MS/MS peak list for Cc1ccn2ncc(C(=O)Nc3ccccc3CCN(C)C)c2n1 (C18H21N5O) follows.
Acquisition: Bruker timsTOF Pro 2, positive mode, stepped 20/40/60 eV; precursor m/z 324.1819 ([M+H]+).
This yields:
324.183 28 C18H22N5O+
279.125 17 C16H15N4O+
160.051 100 C8H6N3O+
132.056 8 C7H6N3+
105.045 7
Ion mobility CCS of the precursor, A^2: 178.4
